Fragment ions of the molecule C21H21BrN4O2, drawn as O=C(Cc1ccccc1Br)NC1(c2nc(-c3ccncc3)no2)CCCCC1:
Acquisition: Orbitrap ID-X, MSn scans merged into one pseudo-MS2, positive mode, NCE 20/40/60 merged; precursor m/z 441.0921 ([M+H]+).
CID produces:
strong (>30%): 441.0917 [C21H22BrN4O2+] 98.0962 [C6H12N+] 105.0446 148.0504 [C7H6N3O+]
medium (5-30%): 121.0395 51.0229 56.0494 79.0415 [C5H5N+]
